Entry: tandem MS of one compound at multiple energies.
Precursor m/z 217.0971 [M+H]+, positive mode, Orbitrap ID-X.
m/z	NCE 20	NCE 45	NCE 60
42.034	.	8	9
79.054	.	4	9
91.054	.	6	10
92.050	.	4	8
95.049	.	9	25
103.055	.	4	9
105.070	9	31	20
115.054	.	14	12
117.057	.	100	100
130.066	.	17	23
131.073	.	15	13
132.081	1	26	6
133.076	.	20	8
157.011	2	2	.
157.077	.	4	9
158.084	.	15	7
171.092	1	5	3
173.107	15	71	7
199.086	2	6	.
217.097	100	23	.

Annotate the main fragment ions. 173.107 C11H13N2+; 158.084 C10H10N2+. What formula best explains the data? C12H12N2O2. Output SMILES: Cc1nn(-c2ccccc2)c(C)c1C(=O)O.
